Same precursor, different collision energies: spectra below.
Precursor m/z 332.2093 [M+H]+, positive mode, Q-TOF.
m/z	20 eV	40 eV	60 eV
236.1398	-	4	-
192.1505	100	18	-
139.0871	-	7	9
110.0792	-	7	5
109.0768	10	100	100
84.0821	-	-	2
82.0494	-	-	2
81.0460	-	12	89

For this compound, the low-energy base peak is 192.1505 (C11H18N3+) and the high-energy base peak is 109.0768 (C6H9N2+).
Question: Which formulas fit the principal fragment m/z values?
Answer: 192.1505 C11H18N3+; 109.0768 C6H9N2+; 81.0460 C4H5N2+
Question: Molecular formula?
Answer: C17H25N5O2
Question: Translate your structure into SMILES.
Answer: C1CCN(Cc2ccnn2CC)C(c2nnc(C3CCCO3)o2)C1
Question: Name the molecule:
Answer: 1-[(1-ethyl-1H-pyrazol-5-yl)methyl]-2-{5-[(2R)-oxolan-2-yl]-1,3,4-oxadiazol-2-yl}piperidine
